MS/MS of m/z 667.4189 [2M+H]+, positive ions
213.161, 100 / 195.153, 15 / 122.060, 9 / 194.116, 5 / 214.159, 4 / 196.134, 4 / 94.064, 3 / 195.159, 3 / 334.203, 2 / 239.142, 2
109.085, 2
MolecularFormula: C18H27N3O3
Label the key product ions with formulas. 213.161 C11H21N2O2+, 196.134 C11H18NO2+, 194.116 C11H16NO2+, 122.060 C7H8NO+, 94.064 C6H8N+
Resolved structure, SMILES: Cc1cc(C)c(C(=O)N2CCC(CC3OCCC3C(N)=O)CC2)[nH]1
Which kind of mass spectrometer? Bruker timsTOF Pro 2
CE: 60 eV
CCS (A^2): 254.5
